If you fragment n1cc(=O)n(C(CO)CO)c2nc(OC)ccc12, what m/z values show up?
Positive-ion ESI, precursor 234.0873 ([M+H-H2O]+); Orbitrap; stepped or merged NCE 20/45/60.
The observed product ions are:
(135.043;0.204)
(160.051;0.115)
(173.059;0.114)
(176.082;0.113)
(178.062;0.203)
(188.082;0.108)
(234.088;1.000)
